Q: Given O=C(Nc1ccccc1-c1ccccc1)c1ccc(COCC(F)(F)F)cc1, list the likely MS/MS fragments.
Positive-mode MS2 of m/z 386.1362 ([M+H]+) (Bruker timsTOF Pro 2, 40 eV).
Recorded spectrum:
89.0387:0.16
189.0525:0.08
217.0477:1.00
